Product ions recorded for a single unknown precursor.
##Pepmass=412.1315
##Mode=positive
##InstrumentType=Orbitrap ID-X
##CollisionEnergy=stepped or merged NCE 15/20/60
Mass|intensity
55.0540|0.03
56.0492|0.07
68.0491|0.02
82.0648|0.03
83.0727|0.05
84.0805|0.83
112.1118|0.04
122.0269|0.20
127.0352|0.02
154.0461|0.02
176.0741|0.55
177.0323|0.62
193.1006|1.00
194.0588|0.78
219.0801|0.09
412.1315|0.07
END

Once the [M+H]+ adduct is accounted for, M = 412.1315 - 1.0073 = 411.1242 Da.
96 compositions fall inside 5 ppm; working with C16H21F4N3O3S (+0.6 ppm; RDBE 6).
How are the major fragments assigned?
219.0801 C8H15N2O3S+, loss of C8H7F4N
194.0588 C8H8F4N+, loss of C8H14N2O3S
193.1006 C7H17N2O2S+, loss of C9H5F4NO
177.0323 C8H5F4+, loss of C8H17N3O3S
176.0741 C7H14NO2S+, loss of C9H8F4N2O
122.0269 C3H8NO2S+, loss of C13H14F4N2O
84.0805 C5H10N+, loss of C11H12F4N2O3S; tetrahydropyridinium (piperidine type)
Rough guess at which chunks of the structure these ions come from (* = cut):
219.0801 *C(=O)NC1CCN(S(=O)(=O)CC)CC1
194.0588 *NCc1ccc(F)cc1C(F)(F)F
193.1006 *NC1CCN(S(=O)(=O)CC)CC1
177.0323 *Cc1ccc(F)cc1C(F)(F)F
Solution: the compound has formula C16H21F4N3O3S and SMILES CCS(=O)(=O)N1CCC(NC(=O)NCc2ccc(F)cc2C(F)(F)F)CC1.
